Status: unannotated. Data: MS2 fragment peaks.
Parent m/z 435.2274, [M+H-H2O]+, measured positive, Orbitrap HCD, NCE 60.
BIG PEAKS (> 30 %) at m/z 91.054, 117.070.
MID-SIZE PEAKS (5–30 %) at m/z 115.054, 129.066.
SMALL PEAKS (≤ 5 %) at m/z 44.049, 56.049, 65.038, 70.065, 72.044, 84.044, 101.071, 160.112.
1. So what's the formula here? C26H32N2O5
2. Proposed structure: CCOC(=O)C(CCc1ccccc1)NC(C)C(=O)N(CC(=O)O)C1Cc2ccccc2C1
3. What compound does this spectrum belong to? Delapril
